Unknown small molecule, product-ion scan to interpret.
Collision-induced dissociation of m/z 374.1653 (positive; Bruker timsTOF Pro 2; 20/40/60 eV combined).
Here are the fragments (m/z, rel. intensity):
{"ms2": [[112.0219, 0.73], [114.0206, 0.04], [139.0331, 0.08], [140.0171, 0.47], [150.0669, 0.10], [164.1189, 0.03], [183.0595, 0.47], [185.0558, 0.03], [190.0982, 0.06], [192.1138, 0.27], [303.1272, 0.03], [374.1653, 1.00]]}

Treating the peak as [M+H]+ leaves a neutral of 374.1653 - 1.0073 = 373.1580 Da.
Taking C18H23N5O2S from the 74 candidates at 10 ppm (+2.1 ppm error, RDBE 10).
Product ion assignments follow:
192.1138 C10H14N3O+, loss of C8H10N2OS
190.0982 C10H12N3O+, loss of C8H12N2OS
183.0595 C8H11N2OS+, loss of C10H13N3O
164.1189 C9H14N3+, loss of C9H10N2O2S
150.0669 C7H8N3O+, loss of C11H16N2OS
140.0171 C6H6NOS+, loss of C12H18N4O
139.0331 C6H7N2S+, loss of C12H17N3O2
114.0206 C7H2N2+, loss of C11H22N3O2S
112.0219 C5H6NS+, loss of C13H18N4O2
Bond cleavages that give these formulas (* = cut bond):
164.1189 *C(*)c1ccnc(N2CCCC2)n1
140.0171 *C(=O)c1cnc(CC)s1
112.0219 *c1cnc(CC)s1
Thus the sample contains 4-(2-ethyl-1,3-thiazole-5-carbonyl)-2-[2-(pyrrolidin-1-yl)pyrimidin-4-yl]morpholine (C18H23N5O2S), drawn as CCc1ncc(C(=O)N2CCOC(c3ccnc(N4CCCC4)n3)C2)s1.
